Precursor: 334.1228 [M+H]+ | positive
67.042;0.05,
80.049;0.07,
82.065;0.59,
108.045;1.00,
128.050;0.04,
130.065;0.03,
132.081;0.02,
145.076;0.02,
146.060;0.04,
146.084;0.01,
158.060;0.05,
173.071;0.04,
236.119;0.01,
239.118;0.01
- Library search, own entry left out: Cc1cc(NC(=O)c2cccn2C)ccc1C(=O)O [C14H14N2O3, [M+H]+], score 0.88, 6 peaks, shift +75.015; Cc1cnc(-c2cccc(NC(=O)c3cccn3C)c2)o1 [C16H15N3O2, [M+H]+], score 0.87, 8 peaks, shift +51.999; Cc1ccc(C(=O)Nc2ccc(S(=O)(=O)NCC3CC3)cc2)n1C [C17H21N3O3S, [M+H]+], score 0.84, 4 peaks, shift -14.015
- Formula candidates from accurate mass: C16H19N3O3S (+2.4 ppm), C14H24NO4PS (-2.5 ppm), C13H23N3O3S2 (-7.7 ppm); 68 CHNOPSFCl formulas within 10 ppm
- From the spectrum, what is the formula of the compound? C16H19N3O3S
- Annotate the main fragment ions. 158.060 C10H8NO+, 108.045 C6H6NO+, 82.065 C5H8N+, 80.049 C5H6N+, 67.042 C4H5N+
- Which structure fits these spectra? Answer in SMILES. Cn1cccc1C(=O)Nc1cccc2c1CCN(S(C)(=O)=O)C2
- Instrument: Bruker timsTOF Pro 2
- CE: 40 eV
- Collision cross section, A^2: 172.8
